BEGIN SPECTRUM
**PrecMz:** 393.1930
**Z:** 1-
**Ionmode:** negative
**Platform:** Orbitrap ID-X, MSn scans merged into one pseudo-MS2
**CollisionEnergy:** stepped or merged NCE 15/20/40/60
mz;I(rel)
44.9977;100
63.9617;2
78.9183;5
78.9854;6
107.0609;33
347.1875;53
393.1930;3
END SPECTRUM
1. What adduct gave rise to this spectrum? [M+HCOO]-
2. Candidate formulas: C11H22F2N10O (+0.5 ppm), C21H24N4O (-0.6 ppm), C13H28N6O3S (+1.3 ppm), C13H26ClFN8 (-1.4 ppm), C10H27ClF2N8O (-4.7 ppm); 17 CHNOPSFCl formulas within 5 ppm
3. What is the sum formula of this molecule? C21H24N4O
4. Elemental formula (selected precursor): C22H25N4O3-
5. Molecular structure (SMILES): Cc1nc2c([nH]1)CC(C(=O)N1CCC(C#N)(c3ccccc3)CC1)CC2
